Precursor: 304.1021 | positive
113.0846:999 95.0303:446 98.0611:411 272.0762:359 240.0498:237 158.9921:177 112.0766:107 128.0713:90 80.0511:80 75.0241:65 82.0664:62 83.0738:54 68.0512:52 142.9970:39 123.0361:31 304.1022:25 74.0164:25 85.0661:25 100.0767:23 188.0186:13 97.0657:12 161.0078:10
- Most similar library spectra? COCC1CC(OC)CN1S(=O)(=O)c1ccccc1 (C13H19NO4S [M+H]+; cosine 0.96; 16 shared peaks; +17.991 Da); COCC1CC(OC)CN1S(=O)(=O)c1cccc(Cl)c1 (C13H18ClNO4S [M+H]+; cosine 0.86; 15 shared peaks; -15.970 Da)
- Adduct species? [M+H]+
- What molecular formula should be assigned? C13H18FNO4S
- Substructure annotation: methoxy; sulfonamide; benzene ring; pyrrolidine; aryl fluoride
- SMILES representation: O(C)CC1CC(OC)CN1S(=O)(=O)c1ccc(F)cc1
- So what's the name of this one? (2S,4S)-1-(4-fluorobenzenesulfonyl)-4-methoxy-2-(methoxymethyl)pyrrolidine
- MS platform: Bruker timsTOF Pro 2
- CE: stepped 20/40/60 eV
- CCS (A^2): 158.4
